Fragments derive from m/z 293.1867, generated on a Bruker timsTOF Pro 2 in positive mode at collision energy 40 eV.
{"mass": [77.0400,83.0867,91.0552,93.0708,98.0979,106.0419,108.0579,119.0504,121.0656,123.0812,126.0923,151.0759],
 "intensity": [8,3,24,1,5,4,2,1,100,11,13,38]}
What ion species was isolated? [M+H]+
Neutral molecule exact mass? 292.1787
What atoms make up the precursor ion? C16H25N2O3+
Formula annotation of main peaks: 151.0759 C9H11O2+, 126.0923 C7H12NO+, 123.0812 C8H11O+, 121.0656 C8H9O+, 106.0419 C7H6O+, 98.0979 C6H12N+, 91.0552 C7H7+, 77.0400 C6H5+
m/z 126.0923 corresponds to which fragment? C7H12NO+
The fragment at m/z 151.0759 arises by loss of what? C7H14N2O
Notable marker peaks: 91.0552 = benzyl/tropylium, 77.0400 = phenyl
Which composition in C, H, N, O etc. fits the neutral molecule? C16H24N2O3
Double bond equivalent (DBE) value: 6
Substructure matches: methoxy; urea; benzene ring
Name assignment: N-[(2,5-dimethoxyphenyl)methyl]azepane-1-carboxamide
Candidate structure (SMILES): COc1ccc(OC)c(CNC(=O)N2CCCCCC2)c1
